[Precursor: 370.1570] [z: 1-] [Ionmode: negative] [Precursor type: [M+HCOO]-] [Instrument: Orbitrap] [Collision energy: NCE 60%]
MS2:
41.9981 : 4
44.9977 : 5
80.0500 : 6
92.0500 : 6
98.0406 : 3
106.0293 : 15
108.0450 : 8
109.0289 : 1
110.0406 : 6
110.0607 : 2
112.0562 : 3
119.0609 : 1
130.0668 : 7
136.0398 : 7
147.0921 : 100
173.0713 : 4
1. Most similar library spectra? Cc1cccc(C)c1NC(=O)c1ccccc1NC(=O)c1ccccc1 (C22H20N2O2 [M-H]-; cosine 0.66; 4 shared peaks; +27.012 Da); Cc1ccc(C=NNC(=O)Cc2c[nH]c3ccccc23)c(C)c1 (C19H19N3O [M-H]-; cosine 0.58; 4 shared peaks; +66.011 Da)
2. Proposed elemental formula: C16H21F2N3O2
3. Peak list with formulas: 147.0921 C9H11N2-; 136.0398 C7H6NO2-; 108.0450 C6H6NO-
4. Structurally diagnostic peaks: 41.9981 = cyanate
5. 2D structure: O=C(Nc1cnc2c(c1)CCCC2)N1CCC(F)(F)C(CO)C1
